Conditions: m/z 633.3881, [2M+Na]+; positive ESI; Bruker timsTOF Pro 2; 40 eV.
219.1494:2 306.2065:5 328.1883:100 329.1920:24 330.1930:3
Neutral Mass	305.1991
Formula	C18H27NO3
